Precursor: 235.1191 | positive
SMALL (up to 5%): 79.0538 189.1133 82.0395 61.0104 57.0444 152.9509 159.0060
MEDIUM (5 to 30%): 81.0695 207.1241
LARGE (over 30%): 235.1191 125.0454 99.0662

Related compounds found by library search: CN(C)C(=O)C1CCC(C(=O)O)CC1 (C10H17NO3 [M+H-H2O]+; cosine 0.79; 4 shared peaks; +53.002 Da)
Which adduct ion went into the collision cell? [M+H-H2O]+
Empirical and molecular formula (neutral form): C11H16N4O3
Resolved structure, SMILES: Cc1nc(NC(=O)C2CCCC(C(=O)O)C2)n[nH]1
Which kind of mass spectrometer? Orbitrap ID-X
CE: stepped or merged NCE 20/45/60
